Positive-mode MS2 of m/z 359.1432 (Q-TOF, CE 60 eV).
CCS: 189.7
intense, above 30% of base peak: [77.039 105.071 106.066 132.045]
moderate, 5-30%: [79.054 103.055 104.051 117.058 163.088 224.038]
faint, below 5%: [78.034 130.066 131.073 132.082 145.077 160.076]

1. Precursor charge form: [M+H]+
2. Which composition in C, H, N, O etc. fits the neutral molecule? C19H22N2O3S
3. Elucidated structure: CC(c1ccccc1)N(C)C(=O)c1ccc(N2CCCS2(=O)=O)cc1
